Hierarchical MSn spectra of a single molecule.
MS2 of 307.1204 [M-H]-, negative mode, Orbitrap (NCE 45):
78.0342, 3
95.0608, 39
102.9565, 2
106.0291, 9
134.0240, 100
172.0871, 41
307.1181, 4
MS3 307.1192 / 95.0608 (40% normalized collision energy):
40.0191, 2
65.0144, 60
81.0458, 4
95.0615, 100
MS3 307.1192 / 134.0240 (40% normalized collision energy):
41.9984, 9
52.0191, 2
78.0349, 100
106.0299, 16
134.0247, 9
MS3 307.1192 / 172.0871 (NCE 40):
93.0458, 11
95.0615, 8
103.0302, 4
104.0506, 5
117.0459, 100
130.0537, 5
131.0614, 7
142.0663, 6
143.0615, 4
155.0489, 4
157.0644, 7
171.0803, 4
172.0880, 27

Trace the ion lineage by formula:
C17H15N4O2-, minus C12H8N2O2 gives C5H7N2-
C17H15N4O2-, minus C10H11N3 gives C7H4NO2-
C17H15N4O2-, minus C7H5NO2 gives C10H10N3-
1. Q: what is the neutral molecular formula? C17H16N4O2
2. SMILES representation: Cc1cc(C)n(-c2ccc(C(=O)Nc3ccc(O)cc3)cn2)n1
3. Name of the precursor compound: 6-(3,5-DIMETHYL-1H-PYRAZOL-1-YL)-N-(4-HYDROXYPHENYL)PYRIDINE-3-CARBOXAMIDE
